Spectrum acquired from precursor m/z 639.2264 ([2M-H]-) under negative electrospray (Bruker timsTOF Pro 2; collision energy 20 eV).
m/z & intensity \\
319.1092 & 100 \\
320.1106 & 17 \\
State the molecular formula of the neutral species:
C16H17FN2O4
